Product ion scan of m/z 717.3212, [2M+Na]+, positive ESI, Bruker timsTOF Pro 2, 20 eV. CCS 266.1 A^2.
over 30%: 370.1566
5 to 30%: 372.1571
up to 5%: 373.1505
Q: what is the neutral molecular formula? C18H25N3O2S
